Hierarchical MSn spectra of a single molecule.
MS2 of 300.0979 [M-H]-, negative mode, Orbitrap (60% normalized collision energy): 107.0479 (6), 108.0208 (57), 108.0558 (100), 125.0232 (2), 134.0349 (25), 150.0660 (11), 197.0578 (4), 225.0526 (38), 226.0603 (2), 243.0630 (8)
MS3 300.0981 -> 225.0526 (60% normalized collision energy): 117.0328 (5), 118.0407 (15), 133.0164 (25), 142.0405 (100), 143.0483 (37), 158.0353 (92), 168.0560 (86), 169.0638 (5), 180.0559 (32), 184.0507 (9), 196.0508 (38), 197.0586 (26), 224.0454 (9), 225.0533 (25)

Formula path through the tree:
C15H14N3O4- -(C3H7O2)-> C12H7N3O2-
Question: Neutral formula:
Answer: C15H15N3O4
Question: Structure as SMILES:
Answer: O=C(C)Nc1cccnc1Oc1ccc(OC)cc1C(N)=O
Question: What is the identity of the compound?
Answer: 2-{[3-(acetylamino)-2-pyridinyl]oxy}-5-methoxybenzamide
